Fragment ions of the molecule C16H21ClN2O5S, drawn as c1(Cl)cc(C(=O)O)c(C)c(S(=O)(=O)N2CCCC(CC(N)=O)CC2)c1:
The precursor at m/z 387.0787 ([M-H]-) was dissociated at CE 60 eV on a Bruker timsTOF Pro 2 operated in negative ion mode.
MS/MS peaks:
[77.9657, 6](NO2S-) [79.9816, 7](H2NO2S-) [104.0501, 2] [125.0166, 45](C7H6Cl-) [140.0273, 19] [141.0115, 10](C7H6ClO-) [155.1191, 21](C8H15N2O-) [170.9677, 9](C7H4ClOS-) [188.9783, 64](C7H6ClO2S-) [203.9891, 100](C7H7ClNO2S-)
Collision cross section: 179.2
